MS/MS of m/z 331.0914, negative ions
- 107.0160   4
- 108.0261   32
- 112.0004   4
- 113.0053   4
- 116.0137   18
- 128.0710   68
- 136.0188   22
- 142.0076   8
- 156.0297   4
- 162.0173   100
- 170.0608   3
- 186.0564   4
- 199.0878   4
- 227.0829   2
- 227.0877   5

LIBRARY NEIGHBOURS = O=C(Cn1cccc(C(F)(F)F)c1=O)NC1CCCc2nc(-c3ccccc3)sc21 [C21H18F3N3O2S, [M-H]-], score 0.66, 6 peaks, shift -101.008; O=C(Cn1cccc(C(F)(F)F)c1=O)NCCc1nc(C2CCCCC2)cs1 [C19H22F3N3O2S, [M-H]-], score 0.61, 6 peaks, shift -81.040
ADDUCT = [M-H]-
CANDIDATE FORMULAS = C9H21FN4O4S2 (-0.4 ppm), C14H15F3N2O4 (+0.9 ppm), C8H19F2N6O2PS (-2.7 ppm), C10H17N6O5P (-3.4 ppm), C13H23Cl2FO4 (+8.8 ppm); 80 CHNOPSFCl formulas within 10 ppm
FORMULA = C14H15F3N2O4
FRAGMENTS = 199.0878 C12H11N2O-; 186.0564 C11H8NO2-; 162.0173 C6H3F3NO-; 128.0710 C6H10NO2-; 116.0137 C7H2NO-; 112.0004 C5F2N-
SMILES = c1ccn(CC(=O)N2CCC(C(=O)O)CC2)c(=O)c1C(F)(F)F
INSTRUMENT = Bruker timsTOF Pro 2
COLLISION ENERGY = 60 eV
CCS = 180.1
